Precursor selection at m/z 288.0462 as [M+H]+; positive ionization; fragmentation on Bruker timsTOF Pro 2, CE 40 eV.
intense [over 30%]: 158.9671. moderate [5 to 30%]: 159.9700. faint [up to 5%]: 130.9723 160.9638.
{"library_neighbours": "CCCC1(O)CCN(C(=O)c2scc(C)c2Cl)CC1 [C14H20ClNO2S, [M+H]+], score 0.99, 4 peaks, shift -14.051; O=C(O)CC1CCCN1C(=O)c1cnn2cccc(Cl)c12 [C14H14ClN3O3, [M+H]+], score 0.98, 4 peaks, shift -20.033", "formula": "C12H14ClNO3S", "precursor_ion": "C12H15ClNO3S+", "rdbe": "6", "smiles": "Cc1csc(C(=O)N2CC(C)C(C(=O)O)C2)c1Cl"}
